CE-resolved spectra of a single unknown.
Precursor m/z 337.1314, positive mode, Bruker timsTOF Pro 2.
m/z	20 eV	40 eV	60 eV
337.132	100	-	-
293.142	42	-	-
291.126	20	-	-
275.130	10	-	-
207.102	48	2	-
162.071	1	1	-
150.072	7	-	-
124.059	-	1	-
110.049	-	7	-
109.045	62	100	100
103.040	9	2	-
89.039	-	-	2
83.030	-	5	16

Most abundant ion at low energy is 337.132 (C15H18FN4O4+); at high energy it is 109.045 (C7H6F+).
Ion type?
[M+H]+
Candidate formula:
C15H17FN4O4
Identify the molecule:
2-({1-[(2-fluorophenyl)methyl]-5-methyl-1H-1,2,3-triazol-4-yl}carbamoyl)-2-methoxy-2-methylacetic acid
SMILES:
COC(C)(C(=O)O)C(=O)Nc1nnn(Cc2ccccc2F)c1C
